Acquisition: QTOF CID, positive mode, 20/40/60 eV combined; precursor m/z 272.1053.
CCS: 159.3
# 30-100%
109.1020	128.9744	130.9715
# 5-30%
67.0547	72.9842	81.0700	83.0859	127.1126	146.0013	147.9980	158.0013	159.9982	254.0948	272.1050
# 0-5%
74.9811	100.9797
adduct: [M+H]+
formula: C13H18ClNO3
smiles: CC(C)C1OCCC1CNC(=O)c1ccc(Cl)o1
